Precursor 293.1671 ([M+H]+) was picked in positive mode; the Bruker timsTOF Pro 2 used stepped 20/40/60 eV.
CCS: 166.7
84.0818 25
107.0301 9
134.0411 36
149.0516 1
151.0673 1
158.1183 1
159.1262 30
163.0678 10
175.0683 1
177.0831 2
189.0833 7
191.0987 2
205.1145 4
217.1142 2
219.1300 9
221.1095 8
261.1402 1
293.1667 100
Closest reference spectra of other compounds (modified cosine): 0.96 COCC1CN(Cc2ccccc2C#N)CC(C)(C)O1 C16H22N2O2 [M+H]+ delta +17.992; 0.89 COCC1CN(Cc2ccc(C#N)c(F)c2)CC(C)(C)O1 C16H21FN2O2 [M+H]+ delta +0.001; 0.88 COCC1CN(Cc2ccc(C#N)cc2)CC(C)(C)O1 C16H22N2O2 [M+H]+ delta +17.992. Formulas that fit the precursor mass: C9H21FN8S (+1.5 ppm), C16H21FN2O2 (+3.8 ppm), C11H21F5N2O (+8.3 ppm), C9H18F2N8O (+9.1 ppm); 18 CHNOPSFCl formulas within 10 ppm. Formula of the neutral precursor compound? C16H21FN2O2. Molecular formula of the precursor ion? C16H22FN2O2+. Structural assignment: COCC1CN(Cc2cc(F)ccc2C#N)CC(C)(C)O1.
